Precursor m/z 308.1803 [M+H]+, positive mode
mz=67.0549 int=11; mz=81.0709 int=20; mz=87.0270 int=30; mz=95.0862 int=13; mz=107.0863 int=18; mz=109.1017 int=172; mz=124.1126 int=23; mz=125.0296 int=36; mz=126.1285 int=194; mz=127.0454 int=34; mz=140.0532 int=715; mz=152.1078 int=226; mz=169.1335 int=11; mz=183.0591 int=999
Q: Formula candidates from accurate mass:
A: C16H25N3OS (+3.9 ppm), C18H23F2NO (-5.7 ppm), C13H21N7O2 (-8.6 ppm), C18H26ClNO (+8.9 ppm), C9H22FN9S (+8.9 ppm); 19 CHNOPSFCl formulas within 10 ppm
Q: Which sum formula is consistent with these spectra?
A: C16H25N3OS
Q: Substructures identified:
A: urea, pyrrolidine, thiazole
Q: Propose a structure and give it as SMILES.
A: CCc1cnc(CCNC(=O)N2CCC3CCCCC32)s1
Q: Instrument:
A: Bruker timsTOF Pro 2
Q: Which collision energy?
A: 40 eV
